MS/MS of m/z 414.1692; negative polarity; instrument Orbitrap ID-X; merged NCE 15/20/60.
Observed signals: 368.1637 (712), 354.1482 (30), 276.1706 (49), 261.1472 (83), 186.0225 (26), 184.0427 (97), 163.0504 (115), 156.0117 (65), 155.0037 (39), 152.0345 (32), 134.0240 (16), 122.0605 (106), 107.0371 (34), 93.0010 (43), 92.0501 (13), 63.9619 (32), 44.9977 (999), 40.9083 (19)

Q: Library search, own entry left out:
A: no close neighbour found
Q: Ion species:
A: [M+HCOO]-
Q: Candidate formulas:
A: C18H28NO5P (+1.3 ppm), C20H23F4NO (-1.6 ppm), C15H29FNO6P (-1.8 ppm), C15H26F3N3O2S (+3.3 ppm), C17H27N3O4S (-3.3 ppm); 30 CHNOPSFCl formulas within 5 ppm
Q: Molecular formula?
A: C17H27N3O4S
Q: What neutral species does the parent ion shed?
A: CH2O2 (formic acid from the adduct) to 368.1637
Q: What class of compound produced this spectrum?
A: Benzene and substituted derivatives / Benzoic acids and derivatives
Q: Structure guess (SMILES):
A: CCN1CCCC1CNC(=O)c1cc(S(=O)(=O)CC)c(N)cc1OC
Q: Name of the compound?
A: amisulpride
